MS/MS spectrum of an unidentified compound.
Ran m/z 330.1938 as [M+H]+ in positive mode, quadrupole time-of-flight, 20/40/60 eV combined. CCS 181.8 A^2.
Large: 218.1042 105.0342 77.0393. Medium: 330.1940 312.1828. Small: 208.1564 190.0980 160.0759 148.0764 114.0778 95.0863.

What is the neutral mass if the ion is [M+H]+? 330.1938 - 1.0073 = 329.1865 Da.
24 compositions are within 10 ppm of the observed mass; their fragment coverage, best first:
C17H23N5O2 +4.1 ppm, 100%
C14H24FN5O3 +0.6 ppm, 99%
C15H28N3O3P -0.9 ppm, 99%
Coverage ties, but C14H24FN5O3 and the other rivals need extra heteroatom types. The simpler C17H23N5O2 is right (+4.1 ppm; RDBE 9).
Interpretation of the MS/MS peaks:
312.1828 C17H22N5O+, loss of water (H2O)
218.1042 C10H12N5O+, loss of C7H12O
105.0342 C7H5O+, loss of C10H19N5O; benzoyl
95.0863 C7H11+, loss of C10H13N5O2
77.0393 C6H5+, loss of C11H19N5O2; phenyl
Structure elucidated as CN(Cc1nnn(CC2(O)CCCCC2)n1)C(=O)c1ccccc1; its formula is C17H23N5O2.
